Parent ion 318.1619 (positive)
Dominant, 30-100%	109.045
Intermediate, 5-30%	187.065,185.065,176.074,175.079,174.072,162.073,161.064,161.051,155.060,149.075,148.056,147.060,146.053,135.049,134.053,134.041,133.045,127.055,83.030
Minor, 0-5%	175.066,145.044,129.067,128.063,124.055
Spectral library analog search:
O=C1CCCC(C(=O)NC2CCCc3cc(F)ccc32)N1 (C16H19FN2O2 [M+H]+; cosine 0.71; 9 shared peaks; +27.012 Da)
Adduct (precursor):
[M+H]+
Formula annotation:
C17H20FN3O2
Fragmentation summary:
147.060 C10H8F+; 134.053 C9H7F+; 133.045 C9H6F+; 127.055 C10H7+; 109.045 C7H6F+
Neutral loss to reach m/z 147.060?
C7H13N3O2
Which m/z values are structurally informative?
109.045 = fluorobenzyl
Notes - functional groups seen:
primary amine; benzene ring; aryl fluoride
Structure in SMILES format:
c1(F)ccc(C)c(C2(c3noc(C4OCCC4CN)n3)CC2)c1
Instrument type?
Bruker timsTOF Pro 2
CE:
60 eV
Collision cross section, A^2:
172.0
